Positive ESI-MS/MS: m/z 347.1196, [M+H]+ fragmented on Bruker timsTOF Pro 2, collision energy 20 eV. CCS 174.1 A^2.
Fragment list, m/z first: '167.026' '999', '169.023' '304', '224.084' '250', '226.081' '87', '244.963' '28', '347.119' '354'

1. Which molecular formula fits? C15H23ClN2O3S
2. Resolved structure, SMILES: CCN(CCCNC(=O)c1cc(C)c(C)cc1Cl)S(C)(=O)=O
